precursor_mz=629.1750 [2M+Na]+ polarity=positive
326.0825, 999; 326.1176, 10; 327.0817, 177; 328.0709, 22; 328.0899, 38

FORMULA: C16H17NO3S
FRAGMENTS: 326.0825 C16H17NNaO3S+
RDBE: 9
INSTRUMENT: Bruker timsTOF Pro 2
COLLISION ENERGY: stepped 20/40/60 eV
CCS: 223.3
